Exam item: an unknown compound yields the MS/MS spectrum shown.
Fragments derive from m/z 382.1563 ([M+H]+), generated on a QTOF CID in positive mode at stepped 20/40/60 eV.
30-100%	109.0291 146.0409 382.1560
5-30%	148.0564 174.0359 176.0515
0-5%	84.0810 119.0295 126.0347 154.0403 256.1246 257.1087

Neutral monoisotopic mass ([M+H]+): 382.1563 - 1.0073 = 381.1490 Da
98 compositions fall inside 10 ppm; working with C21H20FN3O3 (+0.4 ppm; RDBE 13).
Working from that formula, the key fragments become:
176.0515 C10H7FNO+, loss of C11H14N2O2
174.0359 C10H5FNO+, loss of C11H16N2O2
148.0564 C9H7FN+, loss of C12H14N2O3
146.0409 C9H5FN+, loss of C12H16N2O3
All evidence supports C21H20FN3O3 with the connectivity c12ccc(F)cc1cc(C(=O)N1CCC(NC(=O)c3ccoc3C)CC1)cn2.
